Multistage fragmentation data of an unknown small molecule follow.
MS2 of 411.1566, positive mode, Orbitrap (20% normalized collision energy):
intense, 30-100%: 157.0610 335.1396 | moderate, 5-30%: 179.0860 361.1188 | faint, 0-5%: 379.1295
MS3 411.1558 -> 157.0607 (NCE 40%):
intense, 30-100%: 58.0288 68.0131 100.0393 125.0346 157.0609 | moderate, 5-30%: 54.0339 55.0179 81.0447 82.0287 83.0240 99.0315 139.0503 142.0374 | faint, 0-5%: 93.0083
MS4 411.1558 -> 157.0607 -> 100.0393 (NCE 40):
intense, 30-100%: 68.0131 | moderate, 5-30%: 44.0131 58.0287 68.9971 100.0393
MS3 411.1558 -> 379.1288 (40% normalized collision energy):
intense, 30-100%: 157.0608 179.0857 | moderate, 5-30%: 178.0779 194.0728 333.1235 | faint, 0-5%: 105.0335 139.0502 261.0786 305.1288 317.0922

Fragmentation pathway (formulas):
C22H23N2O6+ -(C16H14O3)-> C6H9N2O3+ -(C2H3NO)-> C4H6NO2+
C22H23N2O6+ -(CH4O)-> C21H19N2O5+
Q: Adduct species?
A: [M+H]+
Q: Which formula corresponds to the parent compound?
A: C22H22N2O6
Q: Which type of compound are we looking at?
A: Diphenylmethanes
Q: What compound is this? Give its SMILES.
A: COc1cc(OC)nc(OC(C(=O)O)C(OC)(c2ccccc2)c2ccccc2)n1
Q: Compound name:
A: Darusentan
